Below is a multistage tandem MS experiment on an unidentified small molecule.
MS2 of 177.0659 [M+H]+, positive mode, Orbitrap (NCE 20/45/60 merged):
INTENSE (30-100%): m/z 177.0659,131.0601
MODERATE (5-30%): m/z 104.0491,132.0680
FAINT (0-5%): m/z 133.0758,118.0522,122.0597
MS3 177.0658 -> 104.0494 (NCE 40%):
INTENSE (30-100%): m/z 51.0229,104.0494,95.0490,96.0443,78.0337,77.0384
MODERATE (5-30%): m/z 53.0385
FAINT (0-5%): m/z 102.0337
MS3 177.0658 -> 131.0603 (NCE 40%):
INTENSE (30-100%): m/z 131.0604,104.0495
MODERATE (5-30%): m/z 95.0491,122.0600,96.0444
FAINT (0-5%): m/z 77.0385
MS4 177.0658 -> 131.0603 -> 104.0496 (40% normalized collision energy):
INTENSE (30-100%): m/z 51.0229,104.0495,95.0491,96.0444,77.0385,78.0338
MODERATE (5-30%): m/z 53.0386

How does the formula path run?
C9H9N2O2+ -(CH2O2)-> C8H7N2+ -(CHN)-> C7H6N+
- Proposed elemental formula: C9H8N2O2
- Write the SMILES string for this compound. c1ccc2c(CC(=O)O)c[nH]c2n1
